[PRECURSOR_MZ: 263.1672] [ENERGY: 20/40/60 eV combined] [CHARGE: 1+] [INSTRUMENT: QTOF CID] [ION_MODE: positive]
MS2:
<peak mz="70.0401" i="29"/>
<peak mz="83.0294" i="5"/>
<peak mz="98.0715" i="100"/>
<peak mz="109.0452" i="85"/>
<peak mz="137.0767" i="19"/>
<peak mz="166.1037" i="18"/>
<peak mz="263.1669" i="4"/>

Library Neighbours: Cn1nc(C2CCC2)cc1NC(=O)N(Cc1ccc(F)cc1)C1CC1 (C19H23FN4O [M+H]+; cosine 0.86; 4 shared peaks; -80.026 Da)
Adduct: [M+H]+
Neutral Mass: 262.1594
Formula: C14H19FN4
Fragments: 109.0452 C7H6F+, 98.0715 C4H8N3+, 70.0401 C2H4N3+
Name: [(4-ethyl-4H-1,2,4-triazol-3-yl)methyl][1-(4-fluorophenyl)propan-2-yl]amine
Smiles: CCn1cnnc1CNC(C)Cc1ccc(F)cc1
